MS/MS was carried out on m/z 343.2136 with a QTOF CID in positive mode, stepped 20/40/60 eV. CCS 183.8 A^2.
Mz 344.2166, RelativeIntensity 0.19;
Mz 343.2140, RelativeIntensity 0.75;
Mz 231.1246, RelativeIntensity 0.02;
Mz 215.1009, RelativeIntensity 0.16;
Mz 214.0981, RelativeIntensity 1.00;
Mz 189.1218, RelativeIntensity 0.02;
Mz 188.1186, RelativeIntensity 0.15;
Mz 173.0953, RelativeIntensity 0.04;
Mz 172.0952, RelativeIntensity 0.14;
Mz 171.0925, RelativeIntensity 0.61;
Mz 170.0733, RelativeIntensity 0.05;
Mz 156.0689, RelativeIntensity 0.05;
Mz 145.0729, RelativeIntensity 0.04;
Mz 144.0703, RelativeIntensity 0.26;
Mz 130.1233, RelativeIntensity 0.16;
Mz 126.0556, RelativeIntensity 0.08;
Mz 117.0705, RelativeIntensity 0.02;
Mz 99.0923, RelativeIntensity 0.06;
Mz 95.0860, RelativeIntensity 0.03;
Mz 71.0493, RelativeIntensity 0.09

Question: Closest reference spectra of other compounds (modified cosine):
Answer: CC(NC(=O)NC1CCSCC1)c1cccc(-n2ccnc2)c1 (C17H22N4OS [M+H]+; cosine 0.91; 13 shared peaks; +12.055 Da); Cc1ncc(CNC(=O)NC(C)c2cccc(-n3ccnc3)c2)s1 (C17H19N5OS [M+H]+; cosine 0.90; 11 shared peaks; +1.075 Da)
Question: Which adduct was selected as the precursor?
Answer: [M+H]+
Question: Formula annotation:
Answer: C19H26N4O2
Question: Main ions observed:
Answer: 214.0981 C12H12N3O+, 171.0925 C11H11N2+, 144.0703 C9H8N2+
Question: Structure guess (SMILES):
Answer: CC(CC1CCCO1)NC(=O)NC(C)c1cccc(-n2ccnc2)c1
